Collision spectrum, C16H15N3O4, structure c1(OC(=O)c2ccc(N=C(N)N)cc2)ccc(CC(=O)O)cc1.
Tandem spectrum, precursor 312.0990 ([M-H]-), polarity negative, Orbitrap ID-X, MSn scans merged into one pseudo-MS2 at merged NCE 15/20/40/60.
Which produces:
107.0500; 100 [C7H7O-] / 226.0867; 34 / 268.1080; 22 [C15H14N3O2-] / 106.0423; 3 [C7H6O-] / 41.0143; 3 [CHN2-] / 240.0040; 2
